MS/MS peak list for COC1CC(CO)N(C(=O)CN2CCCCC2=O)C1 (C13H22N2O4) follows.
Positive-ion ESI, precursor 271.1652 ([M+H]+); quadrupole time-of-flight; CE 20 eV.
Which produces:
84.0811	4
112.0765	41
114.0919	5
132.1027	9
140.0717	100
253.1548	32
CCS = 159.8
